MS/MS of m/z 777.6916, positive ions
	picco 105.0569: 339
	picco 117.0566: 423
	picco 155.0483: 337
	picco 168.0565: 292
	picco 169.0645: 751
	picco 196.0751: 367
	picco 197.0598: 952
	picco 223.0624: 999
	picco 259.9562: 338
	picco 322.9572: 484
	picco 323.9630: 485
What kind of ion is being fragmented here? [M+H]+
Which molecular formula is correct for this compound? C15H11I4NO4
Identify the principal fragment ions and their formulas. 259.9562 C8H7INO+
Connectivity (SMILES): NC(Cc1cc(I)c(Oc2cc(I)c(O)c(I)c2)c(I)c1)C(=O)O
Any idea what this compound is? L-thyroxine
Biological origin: Homo sapiens
Which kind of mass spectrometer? Orbitrap ID-X
CE: 60% (normalized)
